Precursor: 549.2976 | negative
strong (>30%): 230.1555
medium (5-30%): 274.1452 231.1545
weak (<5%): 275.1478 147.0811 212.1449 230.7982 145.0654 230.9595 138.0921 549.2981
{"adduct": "[2M-H]-", "neutral_mass": "275.1521", "formula": "C16H21NO3", "fragments": "274.1452 C16H20NO3-, 230.1555 C15H20NO-", "name": "2-(3-{[1-(2-methylpropyl)cyclopropyl]carbamoyl}phenyl)acetic acid", "smiles": "CC(C)CC1(NC(=O)c2cccc(CC(=O)O)c2)CC1", "instrument": "Bruker timsTOF Pro 2", "collision_energy": "20/40/60 eV combined", "ccs": "241.7"}
